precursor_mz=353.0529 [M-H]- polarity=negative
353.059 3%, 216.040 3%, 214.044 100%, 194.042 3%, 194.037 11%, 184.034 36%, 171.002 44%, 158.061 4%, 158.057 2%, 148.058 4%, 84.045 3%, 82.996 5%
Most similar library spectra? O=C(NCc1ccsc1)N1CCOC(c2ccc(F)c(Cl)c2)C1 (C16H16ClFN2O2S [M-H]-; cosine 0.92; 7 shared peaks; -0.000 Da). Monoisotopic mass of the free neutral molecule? 354.0605. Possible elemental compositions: C16H16ClFN2O2S (-0.9 ppm), C10H16Cl2N6O4 (-2.3 ppm), C17H17ClFO3P (+3.9 ppm), C16H13ClF2N2O3 (+5.4 ppm), C16H11ClN6O2 (-8.5 ppm); 146 CHNOPSFCl formulas within 10 ppm. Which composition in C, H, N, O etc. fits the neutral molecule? C16H16ClFN2O2S. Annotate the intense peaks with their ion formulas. 214.044 C10H10ClFNO-, 184.034 C9H8ClFN-, 171.002 C8H5ClFO-. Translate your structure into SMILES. C(=O)(NCc1cccs1)N1CCOC(c2ccc(F)c(Cl)c2)C1. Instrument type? Bruker timsTOF Pro 2. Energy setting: stepped 20/40/60 eV. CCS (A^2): 182.2.
